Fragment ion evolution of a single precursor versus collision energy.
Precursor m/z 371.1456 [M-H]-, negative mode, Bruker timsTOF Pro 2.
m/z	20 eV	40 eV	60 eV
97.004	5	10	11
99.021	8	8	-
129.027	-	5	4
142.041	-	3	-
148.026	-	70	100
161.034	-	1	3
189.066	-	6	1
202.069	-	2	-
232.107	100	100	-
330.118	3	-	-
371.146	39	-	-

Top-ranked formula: C15H19F3N6O2
SMILES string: Cc1noc(CNC(=O)N(C)CC2CCc3nc(C(F)(F)F)cn3C2)n1
